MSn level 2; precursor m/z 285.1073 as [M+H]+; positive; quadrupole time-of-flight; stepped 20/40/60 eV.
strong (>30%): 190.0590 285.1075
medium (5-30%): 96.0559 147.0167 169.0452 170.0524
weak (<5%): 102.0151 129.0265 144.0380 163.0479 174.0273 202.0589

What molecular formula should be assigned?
C11H11F3N6
Anyone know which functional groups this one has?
aniline nitrogen, pyrimidine, trifluoromethyl
SMILES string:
Cc1nnc2n1CCN(c1nccc(C(F)(F)F)n1)C2
